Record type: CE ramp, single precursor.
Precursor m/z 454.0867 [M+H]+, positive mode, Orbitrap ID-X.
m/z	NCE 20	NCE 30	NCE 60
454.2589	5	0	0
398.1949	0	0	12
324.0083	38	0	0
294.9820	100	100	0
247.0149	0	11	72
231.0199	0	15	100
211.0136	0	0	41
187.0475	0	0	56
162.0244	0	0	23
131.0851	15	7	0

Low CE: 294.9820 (C9H6F3N2O2S2+) most intense. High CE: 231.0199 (C9H6F3N2S+) most intense.
{"formula": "C20H18F3N3O2S2", "smiles": "Cc1sc(-c2cc(C(F)(F)F)[nH]n2)cc1S(=O)(=O)N1CC=C(c2ccccc2)CC1"}
